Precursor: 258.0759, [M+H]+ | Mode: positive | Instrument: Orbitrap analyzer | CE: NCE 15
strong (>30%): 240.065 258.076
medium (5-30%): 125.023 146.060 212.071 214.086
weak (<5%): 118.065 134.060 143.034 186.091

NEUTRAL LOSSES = H2O (water) to 240.065; CO2 (carbon dioxide) to 214.086; CH2O2 (formic acid (or H2O + CO)) to 212.071
FORMULA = C14H11NO4
GROUPS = carboxylic acid; lactam; benzene ring; furan
SMILES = c12ccccc1N(Cc1ccoc1C(=O)O)C(=O)C2
